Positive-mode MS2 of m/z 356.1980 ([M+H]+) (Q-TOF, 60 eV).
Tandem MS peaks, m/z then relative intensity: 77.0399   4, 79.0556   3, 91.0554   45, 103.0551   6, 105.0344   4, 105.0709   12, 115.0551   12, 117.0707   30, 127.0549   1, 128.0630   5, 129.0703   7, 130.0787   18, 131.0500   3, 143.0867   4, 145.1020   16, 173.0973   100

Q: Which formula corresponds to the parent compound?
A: C20H25N3O3
Q: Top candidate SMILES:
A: C1CCCC1c1ccc(C(=O)N2CC(C)OC(c3nnc(C)o3)C2)cc1
